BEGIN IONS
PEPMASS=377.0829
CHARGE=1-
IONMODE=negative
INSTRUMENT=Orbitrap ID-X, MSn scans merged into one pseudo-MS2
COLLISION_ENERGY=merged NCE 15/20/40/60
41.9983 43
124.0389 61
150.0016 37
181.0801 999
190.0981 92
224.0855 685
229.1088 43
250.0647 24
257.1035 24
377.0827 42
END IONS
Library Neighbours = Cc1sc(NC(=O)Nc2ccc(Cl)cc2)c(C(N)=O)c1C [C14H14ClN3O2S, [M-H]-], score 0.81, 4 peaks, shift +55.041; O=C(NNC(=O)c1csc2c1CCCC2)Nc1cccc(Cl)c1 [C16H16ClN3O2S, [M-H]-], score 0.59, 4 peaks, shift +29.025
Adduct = [M-H]-
Formula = C17H19ClN4O2S
Diagnostic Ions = 41.9983 = cyanate
Smiles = CCN1CCc2c(sc(NC(=O)Nc3ccc(Cl)cc3)c2C(N)=O)C1
Name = PROTO-1
